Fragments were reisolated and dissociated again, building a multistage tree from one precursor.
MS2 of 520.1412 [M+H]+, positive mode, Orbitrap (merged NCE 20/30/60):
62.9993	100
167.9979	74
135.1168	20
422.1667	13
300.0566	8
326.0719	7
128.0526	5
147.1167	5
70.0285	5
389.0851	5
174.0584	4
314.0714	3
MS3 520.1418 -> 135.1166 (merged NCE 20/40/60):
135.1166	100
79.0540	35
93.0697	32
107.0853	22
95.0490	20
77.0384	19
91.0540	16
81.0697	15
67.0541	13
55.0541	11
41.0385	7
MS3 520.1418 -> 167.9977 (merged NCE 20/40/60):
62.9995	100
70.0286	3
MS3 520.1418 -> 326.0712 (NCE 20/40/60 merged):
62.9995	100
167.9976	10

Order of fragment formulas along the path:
C23H33Cl2NO6P+ -(C13H18Cl2NO6P)-> C10H15+
C23H33Cl2NO6P+ -(C18H25O5P)-> C5H8Cl2NO+
C23H33Cl2NO6P+ -(C7H15O4P)-> C16H18Cl2NO2+
FORMULA: C23H32Cl2NO6P
CLASS: Estrane steroids
SMILES: P(=O)(O)(O)OC1CCC2C3CCc4cc(OC(=O)N(CCCl)CCCl)ccc4C3CCC12C
NAME: Estramustine phosphate
